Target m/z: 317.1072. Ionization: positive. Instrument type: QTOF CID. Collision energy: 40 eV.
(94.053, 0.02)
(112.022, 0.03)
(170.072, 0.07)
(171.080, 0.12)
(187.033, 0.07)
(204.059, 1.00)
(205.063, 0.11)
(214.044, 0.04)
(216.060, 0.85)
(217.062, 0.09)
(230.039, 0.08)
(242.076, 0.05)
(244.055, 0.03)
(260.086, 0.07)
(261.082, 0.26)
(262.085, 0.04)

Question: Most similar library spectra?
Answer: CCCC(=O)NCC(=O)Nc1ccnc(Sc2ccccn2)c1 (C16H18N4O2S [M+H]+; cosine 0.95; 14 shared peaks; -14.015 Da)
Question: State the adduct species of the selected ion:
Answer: [M+H]+
Question: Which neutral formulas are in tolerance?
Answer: C16H22Cl2O2 (+0.8 ppm), C15H16N4O2S (+1.7 ppm), C11H21FO7S (+2.3 ppm), C9H16ClF3N6O (-8.5 ppm), C9H21ClN4O4S (+8.6 ppm); 61 CHNOPSFCl formulas within 10 ppm
Question: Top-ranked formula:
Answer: C15H16N4O2S
Question: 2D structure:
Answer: CCC(=O)NCC(=O)Nc1ccnc(Sc2ccccn2)c1
